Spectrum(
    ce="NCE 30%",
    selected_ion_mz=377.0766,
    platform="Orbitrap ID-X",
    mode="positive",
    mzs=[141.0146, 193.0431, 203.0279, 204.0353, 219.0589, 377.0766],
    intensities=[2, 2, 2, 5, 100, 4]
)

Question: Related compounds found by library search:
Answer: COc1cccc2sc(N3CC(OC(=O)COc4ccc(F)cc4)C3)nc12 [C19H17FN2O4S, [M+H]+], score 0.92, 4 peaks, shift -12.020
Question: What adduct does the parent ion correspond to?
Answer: [M+H]+
Question: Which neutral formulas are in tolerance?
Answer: C18H14F2N2O3S (0.0 ppm), C13H15ClF2N6OS (+2.3 ppm), C12H10FN10O2P (-4.4 ppm); 90 CHNOPSFCl formulas within 5 ppm
Question: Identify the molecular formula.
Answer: C18H14F2N2O3S
Question: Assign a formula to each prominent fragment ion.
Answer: 219.0589 C11H11N2OS+, 204.0353 C10H8N2OS+
Question: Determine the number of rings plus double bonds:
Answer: 12
Question: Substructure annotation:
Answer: ester; methoxy; benzene ring; thiazole; aryl fluoride
Question: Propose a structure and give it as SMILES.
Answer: COc1cccc2sc(N3CC(OC(=O)c4c(F)cccc4F)C3)nc12
